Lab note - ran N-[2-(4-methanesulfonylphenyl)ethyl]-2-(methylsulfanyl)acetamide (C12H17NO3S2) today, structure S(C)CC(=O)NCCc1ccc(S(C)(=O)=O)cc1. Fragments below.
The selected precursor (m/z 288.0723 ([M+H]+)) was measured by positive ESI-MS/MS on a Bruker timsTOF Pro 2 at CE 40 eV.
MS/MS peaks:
       mz    height       ion
  121.065       100
  183.048        42 C9H11O2S+
  104.062        38     C8H8+
   93.070        11     C7H9+
  103.055        11     C8H7+
   91.054         8     C7H7+
   77.039         5     C6H5+
   61.011         3    C2H5S+
Ion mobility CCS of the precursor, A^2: 161.1
